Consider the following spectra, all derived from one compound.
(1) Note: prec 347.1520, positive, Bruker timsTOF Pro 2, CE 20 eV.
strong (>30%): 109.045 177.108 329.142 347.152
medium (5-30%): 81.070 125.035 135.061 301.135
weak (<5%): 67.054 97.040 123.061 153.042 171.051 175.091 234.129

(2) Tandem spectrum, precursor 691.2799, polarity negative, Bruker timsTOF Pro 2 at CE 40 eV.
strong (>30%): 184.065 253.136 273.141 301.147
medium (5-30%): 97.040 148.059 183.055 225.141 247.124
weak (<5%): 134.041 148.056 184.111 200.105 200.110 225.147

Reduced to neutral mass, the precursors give 346.1447 from 347.1520 as [M+H]+, 346.1436 from 691.2799 as [2M-H]-.
1. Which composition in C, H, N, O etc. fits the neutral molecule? C17H19FN4O3
2. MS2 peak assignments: from the [2M-H]- precursor, 301.147 C16H18FN4O-
3. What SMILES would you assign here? O=C(Cn1cc(C(=O)O)nn1)NC(c1ccccc1F)C1CCCC1
4. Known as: 1-({[cyclopentyl(2-fluorophenyl)methyl]carbamoyl}methyl)-1H-1,2,3-triazole-4-carboxylic acid
